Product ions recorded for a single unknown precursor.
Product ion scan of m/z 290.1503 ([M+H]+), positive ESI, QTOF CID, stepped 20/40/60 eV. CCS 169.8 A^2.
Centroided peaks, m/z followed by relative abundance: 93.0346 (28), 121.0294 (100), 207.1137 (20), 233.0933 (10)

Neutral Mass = 289.1426
Precursor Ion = C15H20N3O3+
Fragments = 233.0933 C12H13N2O3+, 207.1137 C11H15N2O2+, 121.0294 C7H5O2+, 93.0346 C6H5O+
Formula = C15H19N3O3
Rdbe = 8
Groups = amide, phenol, urea, benzene ring, piperazine
Smiles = O=C(NC1CC1)N1CCN(C(=O)c2cccc(O)c2)CC1
